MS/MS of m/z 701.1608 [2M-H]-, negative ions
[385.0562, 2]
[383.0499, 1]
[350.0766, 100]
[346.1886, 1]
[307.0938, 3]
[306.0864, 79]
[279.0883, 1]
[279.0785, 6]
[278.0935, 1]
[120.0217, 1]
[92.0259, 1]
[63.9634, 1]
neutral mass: 351.0831
formula: C16H12F3N3O3
fragments: 306.0864 C15H11F3N3O-
groups: carboxylic acid, amide, benzene ring, trifluoromethyl
smiles: O=C(O)c1cnc(C(=O)N2CCc3cc(C(F)(F)F)ccc3C2)cn1
name: 5-[6-(trifluoromethyl)-1,2,3,4-tetrahydroisoquinoline-2-carbonyl]pyrazine-2-carboxylic acid
instrument: Bruker timsTOF Pro 2
collision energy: 20/40/60 eV combined
ccs: 248.3
